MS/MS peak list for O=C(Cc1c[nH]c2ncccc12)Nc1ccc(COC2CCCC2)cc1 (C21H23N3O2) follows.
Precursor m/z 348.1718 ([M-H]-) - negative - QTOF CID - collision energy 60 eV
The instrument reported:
large, > 30 % at m/z 83.052 [C5H7O-], 129.046 [C8H5N2-], 131.062 [C8H7N2-].
medium, 5–30 % at m/z 81.036, 85.066 [C5H9O-], 106.066 [C7H8N-].
small, ≤ 5 % at m/z 103.045 [C7H5N-], 104.051 [C7H6N-], 117.048, 130.054 [C8H6N2-].
Ion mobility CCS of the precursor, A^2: 199.6
